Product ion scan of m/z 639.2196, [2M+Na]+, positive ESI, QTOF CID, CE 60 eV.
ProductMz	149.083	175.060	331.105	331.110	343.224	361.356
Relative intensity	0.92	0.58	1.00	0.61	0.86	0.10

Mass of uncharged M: 308.1152. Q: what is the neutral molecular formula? C13H17ClN6O. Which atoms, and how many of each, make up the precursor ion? C26H34Cl2N12NaO2+. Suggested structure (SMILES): C(C)(C)c1ncc(Cl)c(C(=O)NC(C)(C)c2nnc[nH]2)n1. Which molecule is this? 5-chloro-2-(propan-2-yl)-N-[2-(4H-1,2,4-triazol-3-yl)propan-2-yl]pyrimidine-4-carboxamide.
